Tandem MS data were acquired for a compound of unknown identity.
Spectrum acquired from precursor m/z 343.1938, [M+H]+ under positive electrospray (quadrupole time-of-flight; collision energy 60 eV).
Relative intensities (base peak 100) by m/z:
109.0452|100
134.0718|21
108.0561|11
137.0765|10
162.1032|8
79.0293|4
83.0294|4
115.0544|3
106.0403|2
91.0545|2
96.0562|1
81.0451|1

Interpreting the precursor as [M+H]+ gives M = 343.1938 - 1.0073, i.e. 342.1865 Da.
Taking C19H23FN4O from the 41 candidates at 10 ppm (+2.7 ppm error, RDBE 10).
Subformula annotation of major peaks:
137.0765 C9H10F+, loss of C10H14N4O
134.0718 C7H8N3+, loss of C12H16FNO
115.0544 C9H7+, loss of C10H17FN4O
109.0452 C7H6F+, loss of C12H18N4O; fluorobenzyl
108.0561 C5H6N3+, loss of C14H18FNO
79.0293 C4H3N2+, loss of C15H21FN2O
Suggested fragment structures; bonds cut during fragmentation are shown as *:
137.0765 *C(C)(C)c1ccccc1F
115.0544 *c1ccccc1C(*)(C)C
79.0293 *c1ncccn1
The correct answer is 2-(2-fluorophenyl)-2-methyl-N-[1-(pyrimidin-2-yl)piperidin-3-yl]propanamide, C19H23FN4O, SMILES CC(C)(C(=O)NC1CCCN(c2ncccn2)C1)c1ccccc1F.
